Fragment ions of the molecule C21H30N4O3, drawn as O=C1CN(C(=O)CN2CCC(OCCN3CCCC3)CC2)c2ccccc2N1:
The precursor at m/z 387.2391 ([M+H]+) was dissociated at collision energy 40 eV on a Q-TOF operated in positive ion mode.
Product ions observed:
{"mz": [96.0813, 98.0969, 107.0610, 116.1074, 124.0761, 133.0769, 159.0560, 161.0717, 190.0981, 218.0929, 269.0910, 272.1399, 387.2395], "h": [79, 52, 4, 6, 6, 16, 2, 100, 11, 8, 3, 35, 7]}
Ion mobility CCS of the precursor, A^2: 186.9
